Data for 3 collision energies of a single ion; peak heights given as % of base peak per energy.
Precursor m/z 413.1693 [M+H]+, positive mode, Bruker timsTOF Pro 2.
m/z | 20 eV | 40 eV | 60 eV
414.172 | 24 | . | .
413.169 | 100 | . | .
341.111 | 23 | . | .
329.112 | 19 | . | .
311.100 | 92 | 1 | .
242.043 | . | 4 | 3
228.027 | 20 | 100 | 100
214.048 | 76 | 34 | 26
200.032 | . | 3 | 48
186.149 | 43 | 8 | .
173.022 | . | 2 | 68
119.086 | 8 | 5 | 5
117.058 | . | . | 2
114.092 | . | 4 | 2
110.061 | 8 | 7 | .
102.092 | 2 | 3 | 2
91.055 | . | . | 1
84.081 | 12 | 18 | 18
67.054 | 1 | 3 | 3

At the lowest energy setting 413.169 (C20H24F3N2O4+) is the base peak; at the highest, 228.027 (C10H5F3NO2+) is.
1. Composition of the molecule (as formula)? C20H23F3N2O4
2. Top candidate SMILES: C1COCCC1OC1CCN(C(=O)c2cc3ccc(OC(F)(F)F)cc3[nH]2)CC1
